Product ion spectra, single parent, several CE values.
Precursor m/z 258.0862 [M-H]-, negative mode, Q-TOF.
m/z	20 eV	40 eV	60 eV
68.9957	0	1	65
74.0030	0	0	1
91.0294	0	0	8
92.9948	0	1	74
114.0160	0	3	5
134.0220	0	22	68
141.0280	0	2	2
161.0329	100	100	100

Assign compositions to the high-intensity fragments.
161.0329 C6H4F3N2-, 68.9957 CF3-
Which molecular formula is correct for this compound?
C11H12F3N3O
Please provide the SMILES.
c1(C(F)(F)F)ccnc(NC(=O)NCC2CC2)c1
